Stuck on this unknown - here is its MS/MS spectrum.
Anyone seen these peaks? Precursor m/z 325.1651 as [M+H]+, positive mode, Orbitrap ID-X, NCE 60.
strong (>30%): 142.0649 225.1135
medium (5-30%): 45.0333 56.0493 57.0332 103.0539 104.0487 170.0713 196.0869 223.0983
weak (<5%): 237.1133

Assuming [M+H]+, subtracting the adduct gives 325.1651 - 1.0073 = 324.1578 Da for the neutral.
Exam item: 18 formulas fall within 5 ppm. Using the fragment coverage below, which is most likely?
C11H17FN10O +2.3 ppm, 100%
C18H20N4O2 -2.5 ppm, 100%
C9H22FN8O2P -2.8 ppm, 94%
Tie-break: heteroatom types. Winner C18H20N4O2 (-2.5 ppm, RDBE 11); runner-up C11H17FN10O needs more element kinds.
Reading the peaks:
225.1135 C13H13N4+, loss of C5H8O2
223.0983 C13H11N4+, loss of C5H10O2
196.0869 C12H10N3+, loss of C6H11NO2
170.0713 C10H8N3+, loss of C8H13NO2
57.0332 C3H5O+, loss of C15H16N4O
56.0493 C3H6N+, loss of C15H15N3O2
45.0333 C2H5O+, loss of C16H16N4O
Interpreted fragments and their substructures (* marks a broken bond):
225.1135 *N(C)c1cc(-c2ccccc2)nc2ccnn12
223.0983 *N(C)c1cc(-c2ccccc2)nc2ccnn12
196.0869 *c1cc(-c2ccccc2)nc2ccnn12
57.0332 *CCOC*
Solution: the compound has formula C18H20N4O2 and SMILES C1OCCOC1CN(C)c1cc(-c2ccccc2)nc2ccnn12.
